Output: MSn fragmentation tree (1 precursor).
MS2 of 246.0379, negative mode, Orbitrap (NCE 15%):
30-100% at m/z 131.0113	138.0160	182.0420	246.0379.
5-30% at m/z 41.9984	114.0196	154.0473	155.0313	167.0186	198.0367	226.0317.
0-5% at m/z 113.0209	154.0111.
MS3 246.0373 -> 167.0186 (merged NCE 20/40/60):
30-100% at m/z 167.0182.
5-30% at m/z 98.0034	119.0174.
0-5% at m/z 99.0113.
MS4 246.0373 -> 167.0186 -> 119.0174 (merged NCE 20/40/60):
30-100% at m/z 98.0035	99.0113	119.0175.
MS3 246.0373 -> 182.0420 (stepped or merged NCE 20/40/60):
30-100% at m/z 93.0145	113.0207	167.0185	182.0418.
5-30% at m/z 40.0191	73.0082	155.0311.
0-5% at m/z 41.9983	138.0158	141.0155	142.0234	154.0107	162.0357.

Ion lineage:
C10H7F3NO3- -(C2H4FO2)-> C8H3F2NO- -(CHFO)-> C7H2FN-
C10H7F3NO3- -(CHFO2)-> C9H6F2NO-
Adduct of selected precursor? [M-H]-. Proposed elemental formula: C10H8F3NO3. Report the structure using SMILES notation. CC(NC(=O)c1ccc(F)c(F)c1F)C(=O)O.
